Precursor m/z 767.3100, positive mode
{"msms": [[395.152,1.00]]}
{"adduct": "[2M+Na]+", "formula": "C19H24N4O2S", "rdbe": "10", "instrument": "Bruker timsTOF Pro 2", "collision_energy": "40 eV", "ccs": "264.8"}
